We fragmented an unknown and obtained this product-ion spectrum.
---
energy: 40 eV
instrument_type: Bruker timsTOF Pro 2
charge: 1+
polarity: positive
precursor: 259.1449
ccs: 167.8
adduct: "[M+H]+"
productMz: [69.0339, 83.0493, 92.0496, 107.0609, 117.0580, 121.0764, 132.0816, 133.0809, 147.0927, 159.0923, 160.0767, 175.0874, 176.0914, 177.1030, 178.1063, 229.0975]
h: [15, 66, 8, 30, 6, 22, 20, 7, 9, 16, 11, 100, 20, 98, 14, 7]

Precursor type [M+H]+; M(neutral) = 259.1449 - 1.0073 = 258.1376 Da.
My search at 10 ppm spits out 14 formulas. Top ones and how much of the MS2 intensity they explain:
C15H18N2O2 +3.1 ppm, 91%
C13H23O3P -3.3 ppm, 69%
C10H19ClN6 +6.4 ppm, 76%
C8H15FN8O +9.1 ppm, 91%
Result: C15H18N2O2 (+3.1 ppm, RDBE 8). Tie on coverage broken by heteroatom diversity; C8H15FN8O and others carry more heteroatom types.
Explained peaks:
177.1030 C10H13N2O+, loss of C5H6O
175.0874 C10H11N2O+, loss of C5H8O
121.0764 C7H9N2+, loss of C8H10O2
107.0609 C6H7N2+, loss of C9H12O2
83.0493 C5H7O+, loss of C10H12N2O
In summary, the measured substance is CC1CC1C(=O)Nc1ccc(N2CCCC2=O)cc1, of composition C15H18N2O2.
